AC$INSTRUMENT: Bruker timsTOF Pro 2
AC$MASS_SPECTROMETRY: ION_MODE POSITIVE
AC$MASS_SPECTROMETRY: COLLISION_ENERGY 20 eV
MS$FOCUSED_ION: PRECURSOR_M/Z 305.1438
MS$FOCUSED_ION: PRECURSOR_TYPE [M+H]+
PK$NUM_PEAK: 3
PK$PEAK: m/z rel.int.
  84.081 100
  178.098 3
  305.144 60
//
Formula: C15H20N4OS
Label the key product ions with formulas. 178.098 C9H12N3O+; 84.081 C5H10N+
Propose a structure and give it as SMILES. O=C(NCCc1ccsc1)c1ccn(C2CCCNC2)n1
